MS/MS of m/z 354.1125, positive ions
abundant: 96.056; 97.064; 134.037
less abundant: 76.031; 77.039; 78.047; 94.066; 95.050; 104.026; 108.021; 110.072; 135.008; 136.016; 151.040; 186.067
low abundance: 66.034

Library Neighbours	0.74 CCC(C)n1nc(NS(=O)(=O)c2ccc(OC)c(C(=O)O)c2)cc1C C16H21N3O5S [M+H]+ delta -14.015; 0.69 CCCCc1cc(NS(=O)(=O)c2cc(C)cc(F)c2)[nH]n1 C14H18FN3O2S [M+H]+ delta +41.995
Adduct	[M+H]+
Candidate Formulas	C9H18F3N3O8 (+1.8 ppm), C15H19N3O5S (+1.9 ppm), C13H21F2N3O2S2 (+2.5 ppm), C16H12FN7O2 (+4.5 ppm), C10H23ClF2N3O4P (-8.6 ppm); 93 CHNOPSFCl formulas within 10 ppm
Formula	C15H19N3O5S
Fragments	134.037 C3H8N3OS+; 110.072 C5H8N3+; 96.056 C4H6N3+; 78.047 C6H6+; 76.031 C6H4+
Diagnostic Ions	77.039 = phenyl
Smiles	CCCCc1cc(NS(=O)(=O)c2ccc(OC)c(C(=O)O)c2)[nH]n1
Name	5-[(3-butyl-1H-pyrazol-5-yl)sulfamoyl]-2-methoxybenzoic acid
Instrument	Bruker timsTOF Pro 2
Collision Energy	60 eV
Ccs	185.5
